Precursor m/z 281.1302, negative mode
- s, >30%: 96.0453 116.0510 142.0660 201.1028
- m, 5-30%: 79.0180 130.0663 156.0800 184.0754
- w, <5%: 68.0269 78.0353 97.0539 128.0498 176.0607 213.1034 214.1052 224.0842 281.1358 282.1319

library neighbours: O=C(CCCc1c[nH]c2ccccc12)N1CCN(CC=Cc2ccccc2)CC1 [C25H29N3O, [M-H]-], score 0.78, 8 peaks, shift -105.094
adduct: [M-H]-
formula: C17H18N2O2
fragments: 201.1028 C12H13N2O-, 142.0660 C10H8N-, 116.0510 C8H6N-
smiles: O=C(CCCc1c[nH]c2ccccc12)NCc1ccco1
instrument: Bruker timsTOF Pro 2
collision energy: 40 eV
ccs: 163.8
